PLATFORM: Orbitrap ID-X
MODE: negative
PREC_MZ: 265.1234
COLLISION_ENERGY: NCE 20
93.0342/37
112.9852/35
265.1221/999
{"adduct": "[M-H]-", "candidate_formulas": "C18H18O2 (0.0 ppm), C10H20ClFN4O (-1.1 ppm), C10H22N2O4S (+2.4 ppm), C13H19ClN4 (+3.2 ppm), C12H24Cl2N2 (-3.7 ppm); 11 CHNOPSFCl formulas within 5 ppm", "formula": "C18H18O2", "precursor_ion": "C18H17O2-", "fragments": "93.0342 C6H5O-", "class": "Stilbenes", "groups": "phenol; benzene ring", "smiles": "Oc1ccc(C(=CC)C(=CC)c2ccc(O)cc2)cc1", "name": "dienestrol"}
